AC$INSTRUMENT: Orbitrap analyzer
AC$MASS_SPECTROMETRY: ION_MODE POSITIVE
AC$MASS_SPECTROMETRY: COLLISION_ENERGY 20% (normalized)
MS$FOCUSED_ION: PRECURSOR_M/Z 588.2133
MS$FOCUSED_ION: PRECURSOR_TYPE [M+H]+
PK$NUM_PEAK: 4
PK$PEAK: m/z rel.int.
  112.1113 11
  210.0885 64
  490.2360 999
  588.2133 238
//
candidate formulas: C26H31FN7O6P (+0.5 ppm), C23H40F2N3O6PS2 (-0.7 ppm), C36H27F6N (+2.1 ppm), C21H41ClF3N3O6S2 (-2.9 ppm); 297 CHNOPSFCl formulas within 5 ppm
formula: C26H31FN7O6P
class: Diazanaphthalenes / Benzodiazines
name: Barasertib
smiles: C(CCN(CC)CCOP(=O)(O)O)Oc1ccc2c(Nc3cc(CC(=O)Nc4cccc(F)c4)[nH]n3)ncnc2c1
